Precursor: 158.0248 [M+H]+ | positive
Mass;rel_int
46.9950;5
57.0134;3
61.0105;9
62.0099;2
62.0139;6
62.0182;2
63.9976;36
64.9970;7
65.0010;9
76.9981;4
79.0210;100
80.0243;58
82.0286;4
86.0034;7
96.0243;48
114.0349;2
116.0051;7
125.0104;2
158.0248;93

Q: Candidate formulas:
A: C6H4FNO3 (0.0 ppm), C3H9Cl2N3 (+1.1 ppm), C4H6F3NS (+1.4 ppm)
Q: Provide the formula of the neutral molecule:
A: C6H4FNO3
Q: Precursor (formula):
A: C6H5FNO3+
Q: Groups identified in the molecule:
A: carboxylic acid; pyridine; aryl fluoride
Q: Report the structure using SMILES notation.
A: O=C(O)c1c[nH]cc(F)c1=O
Q: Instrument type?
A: Orbitrap ID-X
Q: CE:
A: stepped or merged NCE 20/45
